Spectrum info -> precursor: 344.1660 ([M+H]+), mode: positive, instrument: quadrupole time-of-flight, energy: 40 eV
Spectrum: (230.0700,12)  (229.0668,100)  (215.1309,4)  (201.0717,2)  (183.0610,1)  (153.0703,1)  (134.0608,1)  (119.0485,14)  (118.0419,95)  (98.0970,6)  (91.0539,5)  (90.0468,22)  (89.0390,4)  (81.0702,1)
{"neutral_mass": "343.1584", "precursor_ion": "C20H23FNO3+", "fragments": "229.0668 C14H10FO2+; 98.0970 C6H12N+; 90.0468 C7H6+", "formula": "C20H22FNO3", "rdbe": "10", "groups": "amide, alcohol, benzene ring, pyrrolidine, aryl fluoride", "smiles": "CC1(CO)CCCN1C(=O)c1cccc(COc2cccc(F)c2)c1"}
